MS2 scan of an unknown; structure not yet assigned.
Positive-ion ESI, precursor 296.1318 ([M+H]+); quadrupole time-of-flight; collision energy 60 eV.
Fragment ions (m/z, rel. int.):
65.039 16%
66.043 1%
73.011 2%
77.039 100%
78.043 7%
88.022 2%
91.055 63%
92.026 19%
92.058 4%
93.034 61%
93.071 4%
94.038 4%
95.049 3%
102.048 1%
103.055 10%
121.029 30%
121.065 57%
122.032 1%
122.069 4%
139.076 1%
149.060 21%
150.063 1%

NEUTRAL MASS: 295.1242
PRECURSOR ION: C15H22NO3S+
FRAGMENTS: 121.065 C8H9O+; 121.029 C7H5O2+; 93.034 C6H5O+; 91.055 C7H7+; 77.039 C6H5+
DIAGNOSTIC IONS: 77.039 = phenyl
FORMULA: C15H21NO3S
RDBE: 6
GROUPS: amide; benzene ring
SMILES: CCOc1cccc(C(=O)N2CCC(C)S(=O)CC2)c1
